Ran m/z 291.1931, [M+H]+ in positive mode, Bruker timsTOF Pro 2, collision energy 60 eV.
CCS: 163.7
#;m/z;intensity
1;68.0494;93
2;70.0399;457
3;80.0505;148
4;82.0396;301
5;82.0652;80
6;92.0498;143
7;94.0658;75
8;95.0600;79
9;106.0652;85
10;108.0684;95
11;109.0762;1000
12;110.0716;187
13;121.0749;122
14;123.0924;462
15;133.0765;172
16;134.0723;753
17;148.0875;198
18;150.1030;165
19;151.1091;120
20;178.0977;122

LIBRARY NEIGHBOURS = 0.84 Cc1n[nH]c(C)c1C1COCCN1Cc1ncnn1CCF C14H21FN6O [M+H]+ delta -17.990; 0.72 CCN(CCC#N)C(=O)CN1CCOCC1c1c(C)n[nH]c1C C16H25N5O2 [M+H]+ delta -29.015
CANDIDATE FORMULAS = C16H25F3O (+0.3 ppm), C14H22N6O (+1.1 ppm), C12H27N4O2P (-4.6 ppm), C13H26N2O5 (+5.7 ppm), C16H31ClS (+8.0 ppm); 12 CHNOPSFCl formulas within 10 ppm
FORMULA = C14H22N6O
SMILES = CCn1ncnc1CN1CCOCC1c1c(C)n[nH]c1C
